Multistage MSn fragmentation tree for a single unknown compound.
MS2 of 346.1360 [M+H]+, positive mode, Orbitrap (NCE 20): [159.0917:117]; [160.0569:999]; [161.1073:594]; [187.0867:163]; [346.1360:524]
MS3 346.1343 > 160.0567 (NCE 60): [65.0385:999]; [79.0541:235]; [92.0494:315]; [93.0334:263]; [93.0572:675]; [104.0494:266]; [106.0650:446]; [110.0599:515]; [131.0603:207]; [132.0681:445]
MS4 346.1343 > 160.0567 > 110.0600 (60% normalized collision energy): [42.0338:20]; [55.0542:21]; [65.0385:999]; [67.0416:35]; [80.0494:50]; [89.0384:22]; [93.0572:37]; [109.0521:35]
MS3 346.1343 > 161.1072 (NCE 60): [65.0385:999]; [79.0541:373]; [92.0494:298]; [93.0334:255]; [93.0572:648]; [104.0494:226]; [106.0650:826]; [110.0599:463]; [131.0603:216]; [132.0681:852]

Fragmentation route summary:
C18H18F2N3O2+ -(C11H10N2O)-> C7H8F2NO+ -(CF2)-> C6H8NO+
C18H18F2N3O2+ -(C8H5F2NO2)-> C10H13N2+
formula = C18H17F2N3O2
smiles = CCn1cc(NC(=O)Nc2ccc(OC(F)F)cc2)c2ccccc21
